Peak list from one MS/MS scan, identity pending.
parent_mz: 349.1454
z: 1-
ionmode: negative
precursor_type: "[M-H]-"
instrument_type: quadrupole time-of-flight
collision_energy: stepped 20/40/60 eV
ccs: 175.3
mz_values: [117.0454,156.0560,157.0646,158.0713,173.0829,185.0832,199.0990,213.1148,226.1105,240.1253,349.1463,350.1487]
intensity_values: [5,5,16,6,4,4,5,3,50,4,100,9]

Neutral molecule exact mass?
350.1525
Formula, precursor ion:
C15H21N6O2S-
Fragment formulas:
240.1253 C13H14N5-, 226.1105 C12H12N5-, 199.0990 C11H11N4-, 185.0832 C10H9N4-
Fragment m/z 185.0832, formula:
C10H9N4-
Identify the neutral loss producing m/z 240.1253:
C2H7NO2S
Anyone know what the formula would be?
C15H22N6O2S
Ring/double-bond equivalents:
8
Which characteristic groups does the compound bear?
tertiary amine, aniline nitrogen, sulfonamide, benzene ring, piperazine, pyrimidine
2D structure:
CN(C)S(=O)(=O)N1CCN(Cc2nc(N)c3ccccc3n2)CC1
Exam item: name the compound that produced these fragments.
4-[(4-aminoquinazolin-2-yl)methyl]-N,N-dimethylpiperazine-1-sulfonamide
